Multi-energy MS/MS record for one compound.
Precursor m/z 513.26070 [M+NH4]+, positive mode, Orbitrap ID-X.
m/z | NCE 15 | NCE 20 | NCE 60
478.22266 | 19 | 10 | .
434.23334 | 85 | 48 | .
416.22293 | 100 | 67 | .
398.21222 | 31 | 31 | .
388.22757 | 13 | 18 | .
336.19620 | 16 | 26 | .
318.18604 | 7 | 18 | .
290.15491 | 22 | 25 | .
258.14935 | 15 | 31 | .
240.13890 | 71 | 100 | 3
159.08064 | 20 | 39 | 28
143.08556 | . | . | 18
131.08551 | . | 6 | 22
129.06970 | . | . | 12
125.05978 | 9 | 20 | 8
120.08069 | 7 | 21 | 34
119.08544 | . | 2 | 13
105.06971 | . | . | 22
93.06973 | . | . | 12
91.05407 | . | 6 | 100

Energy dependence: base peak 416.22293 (C27H30NO3+) at low CE -> 91.05407 (C7H7+) at high CE.
1. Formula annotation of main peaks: 478.22266 C28H32NO6+; 434.23334 C27H32NO4+; 416.22293 C27H30NO3+; 143.08556 C11H11+; 120.08069 C8H10N+; 119.08544 C9H11+; 105.06971 C8H9+; 93.06973 C7H9+
2. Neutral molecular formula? C28H33NO7
3. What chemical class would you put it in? Alkaloids and derivatives > Cytochalasans
4. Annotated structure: CC1CC=CC2C3OC3(C)C(C)C3C(Cc4ccccc4)NC(=O)C23OC(=O)OC=CC(C)(O)C1=O
